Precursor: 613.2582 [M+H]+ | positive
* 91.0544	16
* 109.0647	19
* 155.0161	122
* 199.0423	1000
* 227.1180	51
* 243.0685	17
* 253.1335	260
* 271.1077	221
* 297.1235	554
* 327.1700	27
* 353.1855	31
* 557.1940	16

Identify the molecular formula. C32H40N2O8S. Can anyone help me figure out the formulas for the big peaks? 297.1235 C17H17N2O3+; 253.1335 C16H17N2O+; 199.0423 C9H11O3S+. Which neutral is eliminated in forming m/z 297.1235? C15H24O5S. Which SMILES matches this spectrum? Cc1ccc(S(=O)(=O)OCCOCCOCCOc2ccc(C=Cc3ccc(N(C)C(=O)OC(C)(C)C)cc3)cn2)cc1. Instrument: Orbitrap ID-X. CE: NCE 30%.
